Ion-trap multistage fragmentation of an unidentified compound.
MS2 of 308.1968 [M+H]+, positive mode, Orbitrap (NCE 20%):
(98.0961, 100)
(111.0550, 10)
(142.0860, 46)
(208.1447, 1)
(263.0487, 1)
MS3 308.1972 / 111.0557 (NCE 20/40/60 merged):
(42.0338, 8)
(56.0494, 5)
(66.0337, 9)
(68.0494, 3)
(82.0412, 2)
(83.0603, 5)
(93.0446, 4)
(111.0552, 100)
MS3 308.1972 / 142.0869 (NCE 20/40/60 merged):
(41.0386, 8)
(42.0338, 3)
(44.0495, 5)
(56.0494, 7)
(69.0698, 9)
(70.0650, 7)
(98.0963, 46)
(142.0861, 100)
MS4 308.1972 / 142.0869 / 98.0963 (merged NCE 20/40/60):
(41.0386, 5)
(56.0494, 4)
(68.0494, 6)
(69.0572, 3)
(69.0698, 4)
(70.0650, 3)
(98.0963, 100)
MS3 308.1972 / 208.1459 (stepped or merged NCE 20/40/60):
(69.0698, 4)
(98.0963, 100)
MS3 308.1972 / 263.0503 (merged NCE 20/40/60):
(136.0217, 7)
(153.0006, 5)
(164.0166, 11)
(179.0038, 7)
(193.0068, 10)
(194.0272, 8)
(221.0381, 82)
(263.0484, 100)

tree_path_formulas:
C16H26N3O3+, minus C11H19NO2 gives C5H7N2O+
C16H26N3O3+, minus C9H14N2O gives C7H12NO2+, minus CO2 gives C6H12N+
{"formula": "C16H25N3O3", "smiles": "Cc1ccc(OCC2CCN(C(=O)OC(C)(C)C)CC2)nn1"}
